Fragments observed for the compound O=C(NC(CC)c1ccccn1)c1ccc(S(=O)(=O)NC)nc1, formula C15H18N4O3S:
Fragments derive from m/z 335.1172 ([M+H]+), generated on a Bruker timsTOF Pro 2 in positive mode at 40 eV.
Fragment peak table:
[120.0811,1.000] [92.0496,0.224] [135.0556,0.118] [78.0339,0.035] [122.0241,0.025] [80.0495,0.022]
